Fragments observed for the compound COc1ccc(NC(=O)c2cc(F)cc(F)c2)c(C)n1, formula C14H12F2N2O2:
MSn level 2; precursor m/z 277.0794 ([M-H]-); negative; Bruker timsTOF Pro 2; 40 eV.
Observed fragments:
```text
	73.0087 ... 3
	93.0149 ... 16
	113.0204 ... 14
	121.0403 ... 11
	148.0276 ... 3
	149.0355 ... 100
	234.0615 ... 4
	244.0465 ... 3
	247.0329 ... 3
	262.0561 ... 16
```
